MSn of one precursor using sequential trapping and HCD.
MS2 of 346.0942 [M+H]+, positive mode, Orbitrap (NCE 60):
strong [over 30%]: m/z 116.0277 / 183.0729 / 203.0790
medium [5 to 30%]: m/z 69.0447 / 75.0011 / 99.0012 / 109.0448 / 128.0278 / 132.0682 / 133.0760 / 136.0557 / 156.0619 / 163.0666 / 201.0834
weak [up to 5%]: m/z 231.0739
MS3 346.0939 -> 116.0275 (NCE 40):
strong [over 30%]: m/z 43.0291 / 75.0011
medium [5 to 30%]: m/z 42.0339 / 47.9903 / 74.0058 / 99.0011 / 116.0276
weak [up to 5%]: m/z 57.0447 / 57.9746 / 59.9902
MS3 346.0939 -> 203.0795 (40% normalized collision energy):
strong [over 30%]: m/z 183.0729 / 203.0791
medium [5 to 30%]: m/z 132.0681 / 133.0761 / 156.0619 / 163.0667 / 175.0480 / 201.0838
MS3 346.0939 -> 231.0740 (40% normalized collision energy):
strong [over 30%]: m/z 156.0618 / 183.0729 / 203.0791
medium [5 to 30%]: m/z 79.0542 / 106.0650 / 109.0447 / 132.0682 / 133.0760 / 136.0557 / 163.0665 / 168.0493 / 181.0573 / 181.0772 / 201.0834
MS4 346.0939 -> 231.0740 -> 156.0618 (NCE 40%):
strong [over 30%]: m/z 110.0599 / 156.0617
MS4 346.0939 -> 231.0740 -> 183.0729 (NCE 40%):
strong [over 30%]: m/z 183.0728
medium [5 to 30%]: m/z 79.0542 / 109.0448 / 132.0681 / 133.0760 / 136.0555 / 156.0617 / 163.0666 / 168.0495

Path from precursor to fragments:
C13H15F3N5OS+ -(C10H9F3N2O)-> C3H6N3S+
C13H15F3N5OS+ -(C4H5N3OS)-> C9H10F3N2+
C13H15F3N5OS+ -(C3H5N3S)-> C10H10F3N2O+ -(C2H2FNO)-> C8H8F2N+
C13H15F3N5OS+ -(C3H5N3S)-> C10H10F3N2O+ -(CHFO)-> C9H9F2N2+
Q: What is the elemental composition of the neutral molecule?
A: C13H14F3N5OS
Q: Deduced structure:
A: c1(NC(=O)Cn2nc(C(F)(F)F)c3c2CCCC3)nnc(C)s1
